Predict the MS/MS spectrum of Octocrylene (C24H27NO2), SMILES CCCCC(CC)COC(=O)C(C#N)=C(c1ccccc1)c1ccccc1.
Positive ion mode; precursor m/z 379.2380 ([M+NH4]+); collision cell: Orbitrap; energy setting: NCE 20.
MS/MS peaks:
strong (>30%): 250.0857 [C16H12NO2+]
medium (5-30%): 57.0696 [C4H9+] 71.0851 [C5H11+] 232.0754 [C16H10NO+]
